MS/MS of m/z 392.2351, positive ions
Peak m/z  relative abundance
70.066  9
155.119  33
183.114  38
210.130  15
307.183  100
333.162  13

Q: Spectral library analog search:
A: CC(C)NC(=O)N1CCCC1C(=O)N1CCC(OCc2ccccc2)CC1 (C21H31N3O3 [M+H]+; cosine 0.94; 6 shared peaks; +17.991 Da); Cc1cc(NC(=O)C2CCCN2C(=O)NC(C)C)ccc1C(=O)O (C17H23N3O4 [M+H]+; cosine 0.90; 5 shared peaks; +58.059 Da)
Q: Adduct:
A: [M+H]+
Q: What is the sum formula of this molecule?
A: C21H30FN3O3
Q: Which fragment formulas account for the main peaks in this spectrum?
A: 333.162 C18H22FN2O3+, 307.183 C17H24FN2O2+, 210.130 C12H17FNO+, 155.119 C8H15N2O+, 70.066 C4H8N+
Q: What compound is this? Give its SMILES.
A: CC(C)NC(=O)N1CCCC1C(=O)N1CCC(OCc2ccc(F)cc2)CC1
Q: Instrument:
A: Bruker timsTOF Pro 2
Q: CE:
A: 20 eV
Q: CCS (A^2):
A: 197.6
